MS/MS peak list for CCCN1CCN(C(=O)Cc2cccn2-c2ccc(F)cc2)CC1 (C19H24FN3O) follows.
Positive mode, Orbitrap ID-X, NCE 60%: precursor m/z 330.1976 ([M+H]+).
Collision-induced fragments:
(44.0495 3%)
(86.0963 9%)
(87.0916 4%)
(127.1228 4%)
(129.1385 23%)
(147.0604 11%)
(154.0650 8%)
(174.0713 100%)
(202.0662 19%)
